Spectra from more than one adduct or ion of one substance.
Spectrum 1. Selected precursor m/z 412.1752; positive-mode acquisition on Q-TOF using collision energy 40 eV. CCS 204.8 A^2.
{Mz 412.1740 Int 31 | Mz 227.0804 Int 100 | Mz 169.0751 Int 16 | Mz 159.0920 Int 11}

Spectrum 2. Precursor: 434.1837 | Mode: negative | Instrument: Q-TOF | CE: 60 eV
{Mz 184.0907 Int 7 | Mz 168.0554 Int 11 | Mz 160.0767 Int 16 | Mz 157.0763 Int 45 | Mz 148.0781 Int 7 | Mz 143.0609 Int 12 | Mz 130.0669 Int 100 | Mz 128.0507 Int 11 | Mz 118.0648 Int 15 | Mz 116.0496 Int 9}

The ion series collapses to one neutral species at 389.1860 from 412.1752 as [M+Na]+; 389.1855 from 434.1837 as [M+HCOO]-.
1. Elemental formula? C22H23N5O2
2. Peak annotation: from the [M+Na]+ precursor, 227.0804 C13H11N2O2+; 169.0751 C11H9N2+; 159.0920 C10H11N2+
3. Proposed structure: c1ccccc1-n1ncc2c1CN(C(=O)NCc1ccc(CNC(C)=O)cc1)C2
